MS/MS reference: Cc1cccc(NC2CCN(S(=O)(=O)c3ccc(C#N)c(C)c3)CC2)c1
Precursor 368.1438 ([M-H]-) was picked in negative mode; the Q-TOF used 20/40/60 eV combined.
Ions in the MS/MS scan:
(89.027, 4) C6H3N-,(106.066, 16) C7H8N-,(114.035, 13) C8H4N-,(115.042, 10) C8H5N-,(116.050, 35) C8H6N-,(132.046, 37),(132.079, 6),(166.093, 5),(180.012, 100) C8H6NO2S-,(219.094, 5),(221.117, 5),(268.088, 7),(368.141, 13) C20H22N3O2S-
